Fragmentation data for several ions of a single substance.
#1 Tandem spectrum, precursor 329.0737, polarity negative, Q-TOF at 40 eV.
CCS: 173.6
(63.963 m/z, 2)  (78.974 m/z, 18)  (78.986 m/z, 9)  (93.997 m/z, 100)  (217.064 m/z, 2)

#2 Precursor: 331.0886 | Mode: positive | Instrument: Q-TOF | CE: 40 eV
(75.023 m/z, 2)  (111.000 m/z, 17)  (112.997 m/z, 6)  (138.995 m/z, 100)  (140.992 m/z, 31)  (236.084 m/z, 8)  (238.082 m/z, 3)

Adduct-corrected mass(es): 330.0810 from 329.0737 as [M-H]-; 330.0813 from 331.0886 as [M+H]+.
Molecular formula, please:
C14H19ClN2O3S
Peak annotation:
from the [M-H]- precursor, 93.997 CH4NO2S-, 78.986 CH3O2S-, 78.974 HNO2S-
Identify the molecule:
N-{[1-(2-chlorobenzoyl)piperidin-2-yl]methyl}methanesulfonamide
What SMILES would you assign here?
CS(=O)(=O)NCC1CCCCN1C(=O)c1ccccc1Cl
